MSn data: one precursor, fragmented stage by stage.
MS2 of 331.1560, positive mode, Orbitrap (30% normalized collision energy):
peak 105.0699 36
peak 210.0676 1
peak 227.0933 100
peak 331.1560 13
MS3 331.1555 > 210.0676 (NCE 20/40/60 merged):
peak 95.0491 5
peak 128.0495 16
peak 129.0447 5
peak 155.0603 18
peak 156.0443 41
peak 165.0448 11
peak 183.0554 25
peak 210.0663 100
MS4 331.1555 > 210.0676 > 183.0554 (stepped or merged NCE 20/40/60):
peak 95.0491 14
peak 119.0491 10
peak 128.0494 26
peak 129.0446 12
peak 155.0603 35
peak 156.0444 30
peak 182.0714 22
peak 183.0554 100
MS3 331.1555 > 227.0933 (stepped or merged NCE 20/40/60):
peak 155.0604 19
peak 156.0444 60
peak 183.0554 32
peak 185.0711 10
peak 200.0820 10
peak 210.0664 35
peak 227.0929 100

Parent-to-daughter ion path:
C20H19N4O+ -(C8H11N)-> C12H8N3O+ -(CHN)-> C11H7N2O+
C20H19N4O+ -(C8H8)-> C12H11N4O+
- What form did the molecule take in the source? [M+H]+
- From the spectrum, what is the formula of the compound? C20H18N4O
- Structure, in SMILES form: CC(Nc1ncnc2[nH]c(-c3ccc(O)cc3)cc12)c1ccccc1
